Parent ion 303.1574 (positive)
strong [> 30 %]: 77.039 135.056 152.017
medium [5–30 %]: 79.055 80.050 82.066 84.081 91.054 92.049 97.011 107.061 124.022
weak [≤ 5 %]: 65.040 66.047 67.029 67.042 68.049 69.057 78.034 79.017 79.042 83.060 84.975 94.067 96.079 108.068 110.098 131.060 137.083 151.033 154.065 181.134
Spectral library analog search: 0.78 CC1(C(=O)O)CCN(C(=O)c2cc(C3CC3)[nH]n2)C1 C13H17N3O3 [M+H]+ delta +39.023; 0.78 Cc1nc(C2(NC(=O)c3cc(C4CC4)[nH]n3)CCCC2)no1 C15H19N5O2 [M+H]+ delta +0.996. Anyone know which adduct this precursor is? [M+H]+. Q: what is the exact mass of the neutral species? 302.1491. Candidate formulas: C19H23FS (-1.1 ppm), C14H18N6O2 (+3.3 ppm), C10H24ClFN4O3 (-6.5 ppm); 29 CHNOPSFCl formulas within 10 ppm. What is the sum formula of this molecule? C14H18N6O2. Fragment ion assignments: 135.056 C7H7N2O+; 107.061 C6H7N2+; 92.049 C6H6N+; 84.081 C5H10N+; 80.050 C5H6N+. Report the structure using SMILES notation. COC1CN(C(=O)c2cc(C3CC3)[nH]n2)CC1c1c[nH]nn1. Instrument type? Bruker timsTOF Pro 2. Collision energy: 60 eV. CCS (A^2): 172.6.
